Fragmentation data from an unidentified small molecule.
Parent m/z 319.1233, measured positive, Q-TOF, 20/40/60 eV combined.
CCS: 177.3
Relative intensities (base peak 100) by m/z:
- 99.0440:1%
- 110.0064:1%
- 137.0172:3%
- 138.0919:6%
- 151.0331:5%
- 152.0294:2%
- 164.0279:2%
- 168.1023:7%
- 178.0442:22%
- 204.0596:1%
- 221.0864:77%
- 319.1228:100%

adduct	[M+H]+
formula	C15H18N4O2S
smiles	C1CN(c2nc3cccnc3s2)CCN1C(=O)C1CCOC1
name	1-(oxolane-3-carbonyl)-4-{[1,3]thiazolo[5,4-b]pyridin-2-yl}piperazine
